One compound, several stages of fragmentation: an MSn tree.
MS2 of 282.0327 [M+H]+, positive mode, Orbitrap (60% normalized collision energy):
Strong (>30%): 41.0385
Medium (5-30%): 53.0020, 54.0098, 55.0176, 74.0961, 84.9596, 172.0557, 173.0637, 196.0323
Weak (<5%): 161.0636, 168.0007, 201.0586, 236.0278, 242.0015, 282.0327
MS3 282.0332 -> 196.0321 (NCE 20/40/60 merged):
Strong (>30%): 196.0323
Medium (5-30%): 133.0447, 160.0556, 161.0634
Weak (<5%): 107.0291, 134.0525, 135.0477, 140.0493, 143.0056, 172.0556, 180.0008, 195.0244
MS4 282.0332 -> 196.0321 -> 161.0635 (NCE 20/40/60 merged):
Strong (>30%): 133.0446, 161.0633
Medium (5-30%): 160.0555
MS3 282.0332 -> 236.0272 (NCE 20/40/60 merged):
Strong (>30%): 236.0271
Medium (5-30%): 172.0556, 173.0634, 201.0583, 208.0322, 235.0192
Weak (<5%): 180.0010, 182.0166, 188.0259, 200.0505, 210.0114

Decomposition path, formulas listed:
C13H10ClFNO3+ -(C3H2O3)-> C10H8ClFN+ -(Cl)-> C10H8FN+
C13H10ClFNO3+ -(CH2O2)-> C12H8ClFNO+
{"formula": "C13H9ClFNO3", "smiles": "c1c(C(=O)O)c(=O)c2cc(F)c(Cl)cc2n1C1CC1"}
